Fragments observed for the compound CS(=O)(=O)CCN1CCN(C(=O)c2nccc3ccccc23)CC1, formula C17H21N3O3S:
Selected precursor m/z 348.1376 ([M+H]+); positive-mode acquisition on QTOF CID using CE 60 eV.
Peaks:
small (<5%): 77.039 97.076 130.062 143.073 167.073 168.080 169.077 195.092 199.086
medium (5-30%): 101.039 155.061
large (>30%): 128.050
